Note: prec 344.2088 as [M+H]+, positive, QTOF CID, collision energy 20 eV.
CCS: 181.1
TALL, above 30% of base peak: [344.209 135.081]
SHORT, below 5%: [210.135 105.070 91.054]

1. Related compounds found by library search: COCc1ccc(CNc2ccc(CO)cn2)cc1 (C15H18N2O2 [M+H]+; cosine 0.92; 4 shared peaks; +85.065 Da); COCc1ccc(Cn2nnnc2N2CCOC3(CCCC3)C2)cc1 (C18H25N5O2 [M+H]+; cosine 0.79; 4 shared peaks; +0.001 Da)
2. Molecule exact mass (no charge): 343.2008
3. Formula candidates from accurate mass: C12H31Cl2N7 (-0.8 ppm), C15H26FN5O3 (-1.3 ppm), C18H25N5O2 (+2.0 ppm), C11H30FN7S2 (+7.9 ppm), C16H24F3N5 (+9.2 ppm); 29 CHNOPSFCl formulas within 10 ppm
4. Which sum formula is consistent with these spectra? C18H25N5O2
5. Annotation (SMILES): COCc1ccc(Cn2nnnc2N2CC(C)OC3(CCC3)C2)cc1
6. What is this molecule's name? 8-(1-{[4-(methoxymethyl)phenyl]methyl}-1H-1,2,3,4-tetrazol-5-yl)-6-methyl-5-oxa-8-azaspiro[3.5]nonane
